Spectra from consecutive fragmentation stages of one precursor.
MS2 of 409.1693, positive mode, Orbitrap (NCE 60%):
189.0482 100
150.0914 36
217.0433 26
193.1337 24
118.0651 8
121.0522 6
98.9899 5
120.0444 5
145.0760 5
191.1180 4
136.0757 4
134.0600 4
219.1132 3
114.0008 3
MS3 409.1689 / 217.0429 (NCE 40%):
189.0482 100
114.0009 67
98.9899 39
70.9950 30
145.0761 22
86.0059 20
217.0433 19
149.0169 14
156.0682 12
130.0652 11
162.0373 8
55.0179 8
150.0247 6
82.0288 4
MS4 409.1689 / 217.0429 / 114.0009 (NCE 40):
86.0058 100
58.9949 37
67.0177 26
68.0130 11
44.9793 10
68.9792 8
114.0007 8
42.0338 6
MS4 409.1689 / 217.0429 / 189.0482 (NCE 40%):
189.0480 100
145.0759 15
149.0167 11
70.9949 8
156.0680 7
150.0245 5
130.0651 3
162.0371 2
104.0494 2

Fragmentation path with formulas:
C22H25N4O2S+, minus C11H16N2O gives C11H9N2OS+, minus CO gives C10H9N2S+
{"adduct": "[M+H]+", "formula": "C22H24N4O2S", "smiles": "COc1ccccc1N1CCN(C(=O)Cc2csc(Nc3ccccc3)n2)CC1"}
